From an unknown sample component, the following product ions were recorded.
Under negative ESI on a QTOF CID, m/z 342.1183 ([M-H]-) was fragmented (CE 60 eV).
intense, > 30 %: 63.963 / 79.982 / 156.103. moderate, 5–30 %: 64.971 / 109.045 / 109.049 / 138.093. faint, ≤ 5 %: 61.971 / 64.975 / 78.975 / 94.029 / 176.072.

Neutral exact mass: 343.1254
Formula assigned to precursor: C16H21FNO4S-
Give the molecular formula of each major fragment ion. 156.103 C8H14NO2-; 138.093 C8H12NO-; 79.982 H2NO2S-; 64.971 HO2S-; 63.963 O2S-
Identify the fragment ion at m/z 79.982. H2NO2S-
Which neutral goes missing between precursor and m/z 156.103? C8H7FO2S
Molecular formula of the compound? C16H22FNO4S
Unsaturation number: 6
Substructure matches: carboxylic acid, sulfonamide, benzene ring, aryl fluoride
In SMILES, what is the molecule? Cc1cc(F)ccc1CS(=O)(=O)NC1CCCCC1CC(=O)O
